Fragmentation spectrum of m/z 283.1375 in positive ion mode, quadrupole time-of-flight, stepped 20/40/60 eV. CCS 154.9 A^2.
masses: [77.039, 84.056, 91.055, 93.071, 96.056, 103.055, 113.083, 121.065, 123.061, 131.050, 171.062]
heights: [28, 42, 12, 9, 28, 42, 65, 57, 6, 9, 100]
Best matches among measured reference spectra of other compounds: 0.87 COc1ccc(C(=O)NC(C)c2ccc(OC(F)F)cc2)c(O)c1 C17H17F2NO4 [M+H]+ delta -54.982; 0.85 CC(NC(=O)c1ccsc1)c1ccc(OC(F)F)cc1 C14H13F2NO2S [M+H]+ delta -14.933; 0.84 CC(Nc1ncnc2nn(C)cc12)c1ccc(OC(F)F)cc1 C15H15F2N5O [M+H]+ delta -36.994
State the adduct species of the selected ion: [M+H]+
Neutral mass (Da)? 282.1292
Formula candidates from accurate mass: C12H21ClF2N2O (-2.9 ppm), C13H16F2N4O (+3.6 ppm), C13H24F2S2 (+5.2 ppm), C9H23N4O2PS (+8.1 ppm); 21 CHNOPSFCl formulas within 10 ppm
Formula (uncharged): C13H16F2N4O
What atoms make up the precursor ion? C13H17F2N4O+
Substance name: {1-[3-(difluoromethoxy)phenyl]ethyl}[(1-methyl-1H-1,2,4-triazol-5-yl)methyl]amine
Deduced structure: CC(NCc1ncnn1C)c1cccc(OC(F)F)c1
